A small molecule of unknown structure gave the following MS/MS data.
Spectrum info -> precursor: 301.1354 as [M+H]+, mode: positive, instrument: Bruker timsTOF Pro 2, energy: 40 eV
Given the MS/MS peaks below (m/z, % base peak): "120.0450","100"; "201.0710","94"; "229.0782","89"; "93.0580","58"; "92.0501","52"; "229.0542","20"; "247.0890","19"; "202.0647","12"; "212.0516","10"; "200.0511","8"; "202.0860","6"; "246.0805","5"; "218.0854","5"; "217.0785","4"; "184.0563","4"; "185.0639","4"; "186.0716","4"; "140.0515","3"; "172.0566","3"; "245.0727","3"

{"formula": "C17H17FN2O2", "groups": "amide; benzene ring; pyridine; aryl fluoride", "smiles": "Cc1ncccc1C(=O)Nc1cc(F)ccc1OCC1CC1"}
